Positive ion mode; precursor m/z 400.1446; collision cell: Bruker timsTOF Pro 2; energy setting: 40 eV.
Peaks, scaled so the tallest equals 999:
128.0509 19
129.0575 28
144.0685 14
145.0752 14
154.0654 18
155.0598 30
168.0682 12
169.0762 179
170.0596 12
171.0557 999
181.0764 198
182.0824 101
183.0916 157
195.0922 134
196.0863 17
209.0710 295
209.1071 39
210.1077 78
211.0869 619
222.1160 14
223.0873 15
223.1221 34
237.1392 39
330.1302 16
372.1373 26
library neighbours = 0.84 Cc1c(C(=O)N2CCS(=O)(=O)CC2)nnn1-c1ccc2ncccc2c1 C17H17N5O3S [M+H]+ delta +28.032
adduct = [M+H]+
formula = C19H21N5O3S
precursor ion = C19H22N5O3S+
rdbe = 12
smiles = Cc1c(C(=O)N2CCS(=O)(=O)CC(C)C2)nnn1-c1ccc2ncccc2c1
